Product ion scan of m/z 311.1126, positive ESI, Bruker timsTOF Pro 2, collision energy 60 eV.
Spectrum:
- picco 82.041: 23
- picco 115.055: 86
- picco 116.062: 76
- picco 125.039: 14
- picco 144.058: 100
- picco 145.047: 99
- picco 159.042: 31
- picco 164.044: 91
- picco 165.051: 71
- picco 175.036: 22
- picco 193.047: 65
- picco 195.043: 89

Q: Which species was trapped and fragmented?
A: [M+H]+
Q: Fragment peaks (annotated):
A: 195.043 C11H6F3+, 193.047 C11H7F2O+, 165.051 C10H7F2+, 159.042 C8H6F3+, 115.055 C9H7+
Q: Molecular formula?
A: C14H13F3N4O
Q: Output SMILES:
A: O=C(NCc1nnc[nH]1)C1CC1c1cccc(C(F)(F)F)c1
Q: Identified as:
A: N-[(4H-1,2,4-triazol-3-yl)methyl]-2-[3-(trifluoromethyl)phenyl]cyclopropane-1-carboxamide
